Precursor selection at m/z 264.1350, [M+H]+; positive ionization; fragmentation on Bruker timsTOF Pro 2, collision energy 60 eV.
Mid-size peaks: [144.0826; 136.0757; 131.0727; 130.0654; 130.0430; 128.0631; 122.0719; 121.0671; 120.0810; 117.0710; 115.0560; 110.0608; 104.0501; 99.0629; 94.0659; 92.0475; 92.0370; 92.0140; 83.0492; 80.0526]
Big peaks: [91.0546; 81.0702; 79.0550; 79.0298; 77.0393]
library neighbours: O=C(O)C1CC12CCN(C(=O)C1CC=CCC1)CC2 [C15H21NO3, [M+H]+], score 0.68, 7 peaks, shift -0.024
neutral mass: 263.1270
candidate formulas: C13H17N3O3 (+2.8 ppm), C11H22NO4P (-3.5 ppm), C8H18ClN7O (+6.0 ppm); 11 CHNOPSFCl formulas within 10 ppm
formula: C13H17N3O3
precursor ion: C13H18N3O3+
fragments: 110.0608 C6H8NO+, 94.0659 C6H8N+, 91.0546 C7H7+, 83.0492 C5H7O+, 81.0702 C6H9+, 79.0550 C6H7+, 79.0298 C4H3N2+, 77.0393 C6H5+
smiles: n1nc(C(=O)O)ccc1N1CCOC2(CCCC2)C1
name: 6-{6-oxa-9-azaspiro[4.5]decan-9-yl}pyridazine-3-carboxylic acid
